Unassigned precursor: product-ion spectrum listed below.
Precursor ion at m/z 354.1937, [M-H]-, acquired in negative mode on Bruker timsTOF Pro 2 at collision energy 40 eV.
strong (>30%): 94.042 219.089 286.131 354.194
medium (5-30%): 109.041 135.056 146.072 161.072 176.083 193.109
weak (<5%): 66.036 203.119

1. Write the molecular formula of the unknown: C19H25N5O2
2. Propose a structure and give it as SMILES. O=C(NC1CCOCC1Nc1ccncn1)c1cccn1C1CCCC1
